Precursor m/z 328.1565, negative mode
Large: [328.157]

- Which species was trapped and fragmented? [M-H]-
- Empirical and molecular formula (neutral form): C20H19N5
- Formula, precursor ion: C20H18N5-
- SMILES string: N#Cc1ccc(CN2CCCC2c2nc(-c3ccccc3)n[nH]2)cc1
- Instrument: Orbitrap ID-X
- CE: NCE 20%
